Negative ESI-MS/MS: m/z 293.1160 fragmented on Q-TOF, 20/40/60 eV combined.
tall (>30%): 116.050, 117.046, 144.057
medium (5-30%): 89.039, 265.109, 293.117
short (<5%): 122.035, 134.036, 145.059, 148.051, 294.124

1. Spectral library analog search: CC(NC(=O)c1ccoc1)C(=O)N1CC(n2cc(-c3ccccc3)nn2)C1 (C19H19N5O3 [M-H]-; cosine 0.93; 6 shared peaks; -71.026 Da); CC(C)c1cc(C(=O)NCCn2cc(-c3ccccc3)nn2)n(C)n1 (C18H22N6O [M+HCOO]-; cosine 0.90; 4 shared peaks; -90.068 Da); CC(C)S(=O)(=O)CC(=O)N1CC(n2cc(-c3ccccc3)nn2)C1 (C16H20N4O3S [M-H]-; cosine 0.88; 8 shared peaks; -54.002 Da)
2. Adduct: [M-H]-
3. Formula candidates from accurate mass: C9H19ClF4N4 (-0.5 ppm), C12H23FN2OS2 (-1.0 ppm), C15H14N6O (+1.2 ppm), C10H20FN4O3P (-8.3 ppm), C11H20ClFN4O2 (-8.9 ppm); 32 CHNOPSFCl formulas within 10 ppm
4. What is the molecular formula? C15H14N6O
5. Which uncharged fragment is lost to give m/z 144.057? C7H7N3O
6. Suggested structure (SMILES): O=C(c1cc[nH]n1)N1CC(n2cc(-c3ccccc3)nn2)C1
